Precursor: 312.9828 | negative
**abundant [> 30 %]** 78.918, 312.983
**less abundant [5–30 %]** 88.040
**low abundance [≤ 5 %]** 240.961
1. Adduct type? [M-H]-
2. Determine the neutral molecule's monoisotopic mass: 313.9902
3. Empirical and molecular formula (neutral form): C11H11BrN2O4
4. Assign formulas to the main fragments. 240.961 C8H6BrN2O2-, 88.040 C3H6NO2-, 78.918 Br-
5. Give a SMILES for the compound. CC(O)C(=O)NN=Cc1cc2c(cc1Br)OCO2
6. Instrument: Orbitrap ID-X
7. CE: NCE 20/30/60 merged
